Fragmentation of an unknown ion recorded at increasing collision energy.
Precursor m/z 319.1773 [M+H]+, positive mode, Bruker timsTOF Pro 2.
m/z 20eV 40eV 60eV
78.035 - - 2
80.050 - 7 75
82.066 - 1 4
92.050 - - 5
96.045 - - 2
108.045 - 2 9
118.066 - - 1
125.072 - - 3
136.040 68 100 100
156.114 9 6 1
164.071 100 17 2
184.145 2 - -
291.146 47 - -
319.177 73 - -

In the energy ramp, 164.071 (C9H10NO2+) starts as the base peak and 136.040 (C7H6NO2+) ends as it.
fragments: 291.146 C14H19N4O3+, 164.071 C9H10NO2+, 136.040 C7H6NO2+, 80.050 C5H6N+
formula: C16H22N4O3
smiles: CCOc1nccc(C)c1C(=O)N1CCC2C(C1)NC(=O)N2C
